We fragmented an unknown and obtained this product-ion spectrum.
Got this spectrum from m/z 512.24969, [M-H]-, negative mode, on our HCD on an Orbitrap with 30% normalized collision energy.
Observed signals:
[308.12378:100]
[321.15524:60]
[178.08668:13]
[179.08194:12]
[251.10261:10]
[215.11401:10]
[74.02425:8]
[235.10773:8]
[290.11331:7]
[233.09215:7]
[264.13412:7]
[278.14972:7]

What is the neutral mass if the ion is [M-H]-? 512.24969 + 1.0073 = 513.2570 Da.
Within 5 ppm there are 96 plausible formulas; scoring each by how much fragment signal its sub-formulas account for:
C18H38F2N9O2PS -1.0 ppm, 100%
C20H36N9O5P -1.4 ppm, 100%
C21H36ClN9O4 -1.8 ppm, 100%
C26H35N5O6 -3.4 ppm, 100%
Parsimony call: C26H35N5O6 (-3.4 ppm, RDBE 12) beats C20H36N9O5P, which covers the fragments equally but needs more heteroatom kinds.
Consistent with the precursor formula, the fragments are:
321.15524 C15H21N4O4-, loss of C11H13NO2
235.10773 C12H15N2O3-, loss of C14H19N3O3
215.11401 C8H15N4O3-, loss of C18H19NO3
179.08194 C9H11N2O2-, loss of C17H23N3O4
178.08668 C10H12NO2-, loss of C16H22N4O4
Explained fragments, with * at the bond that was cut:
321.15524 *N(C)C(=O)CNC(=O)C(C)NC(=O)C(N)Cc1ccc(O)cc1
235.10773 *C(=O)C(C)NC(=O)C(N)Cc1ccc(O)cc1
215.11401 *C(N)C(=O)NC(C)C(=O)NCC(=O)N(*)C
179.08194 *NC(=O)C(N)Cc1ccc(O)cc1
What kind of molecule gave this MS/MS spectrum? Organic acids and derivatives > Carboxylic acids and derivatives > Amino acids, peptides, and analogues
Hit: DAMGO, C26H35N5O6, CC(NC(=O)C(N)Cc1ccc(O)cc1)C(=O)NCC(=O)N(C)C(Cc1ccccc1)C(=O)NCCO
